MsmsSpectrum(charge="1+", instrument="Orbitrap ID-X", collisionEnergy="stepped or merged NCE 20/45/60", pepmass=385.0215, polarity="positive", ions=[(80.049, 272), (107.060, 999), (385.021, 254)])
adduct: [M+H]+
formula: C15H17BrN2O3S
smiles: CCCOc1cc(S(=O)(=O)NCc2ccncc2)ccc1Br
name: 4-bromo-3-propoxy-N-(4-pyridinylmethyl)benzenesulfonamide
